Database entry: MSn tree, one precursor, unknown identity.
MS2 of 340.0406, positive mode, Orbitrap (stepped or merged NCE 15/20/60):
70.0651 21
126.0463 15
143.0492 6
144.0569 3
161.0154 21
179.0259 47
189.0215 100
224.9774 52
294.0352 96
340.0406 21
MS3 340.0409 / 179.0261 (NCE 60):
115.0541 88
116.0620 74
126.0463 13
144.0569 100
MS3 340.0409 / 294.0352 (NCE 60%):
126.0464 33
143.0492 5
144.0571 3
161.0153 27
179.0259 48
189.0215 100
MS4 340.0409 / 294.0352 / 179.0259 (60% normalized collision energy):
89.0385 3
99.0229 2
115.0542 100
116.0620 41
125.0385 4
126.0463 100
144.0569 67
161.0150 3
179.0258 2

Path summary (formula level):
C15H15ClNO4S+, minus CH2O2 gives C14H13ClNO2S+
{"adduct": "[M+H]+", "formula": "C15H14ClNO4S", "smiles": "O=C(O)C1CCCN1S(=O)(=O)c1cccc2cccc(Cl)c12"}
